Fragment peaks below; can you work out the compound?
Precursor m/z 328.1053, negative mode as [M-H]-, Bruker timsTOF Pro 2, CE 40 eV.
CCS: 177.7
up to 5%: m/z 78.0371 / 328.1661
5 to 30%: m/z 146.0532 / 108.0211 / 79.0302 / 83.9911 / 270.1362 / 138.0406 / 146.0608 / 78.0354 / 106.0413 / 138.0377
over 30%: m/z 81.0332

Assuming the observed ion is [M-H]-, M is 328.1053 + 1.0073 = 329.1126 Da.
formula_candidates=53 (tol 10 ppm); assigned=C13H17F2N5OS; error=+1.2 ppm; rdbe=7
Peak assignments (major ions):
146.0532 C5H6F2N3-, loss of C8H10N2OS
108.0211 C4H2N3O-, loss of C9H14F2N2S
106.0413 C5H4N3-, loss of C8H12F2N2OS
83.9911 C3H2NS-, loss of C10H14F2N4O
81.0332 C5H5O-, loss of C8H11F2N5S
79.0302 C4H3N2-, loss of C9H13F2N3OS
78.0354 C5H4N-, loss of C8H12F2N4OS
Explained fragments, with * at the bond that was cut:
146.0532 *Nc1cnn(CC(F)F)c1
108.0211 *C(=O)Nc1cnn(*)c1
83.9911 *c1nccs1
79.0302 *Cn1cc(*)cn1
Best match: 3-[1-(2,2-difluoroethyl)-1H-pyrazol-4-yl]-1-[2-(1,3-thiazol-2-yl)butan-2-yl]urea (C13H17F2N5OS), SMILES CCC(C)(NC(=O)Nc1cnn(CC(F)F)c1)c1nccs1
